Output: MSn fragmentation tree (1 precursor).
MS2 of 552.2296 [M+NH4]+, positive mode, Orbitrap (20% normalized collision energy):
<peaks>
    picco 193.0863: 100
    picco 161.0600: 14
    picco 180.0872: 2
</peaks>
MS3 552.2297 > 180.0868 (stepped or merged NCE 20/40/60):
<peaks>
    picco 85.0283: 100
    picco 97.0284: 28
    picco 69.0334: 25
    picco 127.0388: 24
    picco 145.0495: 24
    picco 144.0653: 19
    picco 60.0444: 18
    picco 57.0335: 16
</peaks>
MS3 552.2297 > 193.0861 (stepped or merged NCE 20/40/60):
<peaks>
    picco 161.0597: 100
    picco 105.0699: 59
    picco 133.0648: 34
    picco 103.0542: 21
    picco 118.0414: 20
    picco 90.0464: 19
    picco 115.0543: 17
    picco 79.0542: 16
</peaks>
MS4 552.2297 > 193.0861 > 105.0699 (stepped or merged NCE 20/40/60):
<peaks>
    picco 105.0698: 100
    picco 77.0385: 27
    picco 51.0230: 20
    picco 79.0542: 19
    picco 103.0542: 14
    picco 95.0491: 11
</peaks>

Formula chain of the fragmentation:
C23H38NO14+ -(C12H25NO11)-> C11H13O3+
Based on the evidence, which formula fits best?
C23H34O14
What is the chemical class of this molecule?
Carbohydrates and carbohydrate conjugates
What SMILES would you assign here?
COc1cc(C=CCOC2OC(CO)C(O)C(O)C2O)cc(OC)c1OC1OC(CO)C(O)C(O)C1O
Known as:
Isosyringinoside
